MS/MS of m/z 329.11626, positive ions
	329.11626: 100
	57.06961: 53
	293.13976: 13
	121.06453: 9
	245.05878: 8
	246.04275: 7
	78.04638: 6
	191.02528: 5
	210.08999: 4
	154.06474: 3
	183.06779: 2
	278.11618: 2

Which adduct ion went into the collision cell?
[M+H]+
Which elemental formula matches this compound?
C17H17ClN4O
Assign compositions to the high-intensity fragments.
293.13976 C17H17N4O+; 245.05878 C12H10ClN4+; 210.08999 C12H10N4+; 78.04638 C6H6+; 57.06961 C4H9+
What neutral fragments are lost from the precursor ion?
ClH (hydrogen chloride) to 293.13976
Which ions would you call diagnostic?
57.06961 = butyl cation
Compute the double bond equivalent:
11
Candidate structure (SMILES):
CC(C)(C)C(=O)Nc1cc2nn(-c3ccccc3)nc2cc1Cl
Instrument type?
Orbitrap ID-X, MSn scans merged into one pseudo-MS2
Which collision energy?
merged NCE 20/40/45/60
